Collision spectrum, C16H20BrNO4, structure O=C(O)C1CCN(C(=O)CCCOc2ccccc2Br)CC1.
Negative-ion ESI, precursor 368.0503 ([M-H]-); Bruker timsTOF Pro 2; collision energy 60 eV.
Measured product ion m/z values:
Major, 30-100%: 78.9187 [Br-] 170.9455 [C6H4BrO-]
Moderate, 5-30%: 128.0721 [C6H10NO2-]
